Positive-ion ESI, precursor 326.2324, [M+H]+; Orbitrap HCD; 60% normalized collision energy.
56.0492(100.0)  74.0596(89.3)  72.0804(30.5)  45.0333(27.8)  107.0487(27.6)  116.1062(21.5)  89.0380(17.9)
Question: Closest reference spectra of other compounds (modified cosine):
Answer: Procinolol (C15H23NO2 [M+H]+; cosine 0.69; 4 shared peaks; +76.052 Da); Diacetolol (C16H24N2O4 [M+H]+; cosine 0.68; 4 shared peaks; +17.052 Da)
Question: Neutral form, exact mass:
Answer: 325.2253
Question: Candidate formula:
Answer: C18H31NO4
Question: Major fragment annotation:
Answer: 74.0596 C3H8NO+; 72.0804 C4H10N+; 56.0492 C3H6N+
Question: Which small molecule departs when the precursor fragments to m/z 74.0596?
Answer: C15H24O3
Question: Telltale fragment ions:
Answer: 107.0487 = hydroxybenzyl
Question: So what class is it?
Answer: Benzylethers
Question: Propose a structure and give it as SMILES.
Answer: CC(C)NCC(O)COc1ccc(COCCOC(C)C)cc1
Question: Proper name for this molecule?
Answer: Bisoprolol
